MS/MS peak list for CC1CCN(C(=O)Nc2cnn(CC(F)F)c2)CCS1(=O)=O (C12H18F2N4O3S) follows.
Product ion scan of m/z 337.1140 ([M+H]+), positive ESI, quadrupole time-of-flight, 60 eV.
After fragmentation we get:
mid-size peaks, 5–30 %	72.025 79.030 92.031 104.017 106.041 107.025 119.042 122.031 126.047 127.031 134.035
big peaks, > 30 %	84.025 99.036 111.036 154.042 174.048
Collision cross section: 177.9
